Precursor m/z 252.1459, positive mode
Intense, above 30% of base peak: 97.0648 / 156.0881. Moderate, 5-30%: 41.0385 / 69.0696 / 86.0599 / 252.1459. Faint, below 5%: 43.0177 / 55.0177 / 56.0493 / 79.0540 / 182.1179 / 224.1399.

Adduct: [M+H]+
Candidate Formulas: C11H17N5O2 (+1.6 ppm), C8H18FN5O3 (-3.0 ppm), C11H25NOS2 (+3.5 ppm), C6H18ClN9 (+5.0 ppm), C9H22N3O3P (-5.0 ppm)
Formula: C11H17N5O2
Fragments: 156.0881 C5H10N5O+, 97.0648 C6H9O+, 86.0599 C4H8NO+, 69.0696 C5H9+, 41.0385 C3H5+
Rdbe: 6
Groups: amide, morpholine
Name: 4-[(1S)-2,2-dimethylcyclopropanecarbonyl]-2-(1H-1,2,3,4-tetrazol-5-yl)morpholine
Smiles: CC1(C)CC1C(=O)N1CCOC(c2nn[nH]n2)C1
Instrument: Orbitrap ID-X
Collision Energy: stepped or merged NCE 15/20/60
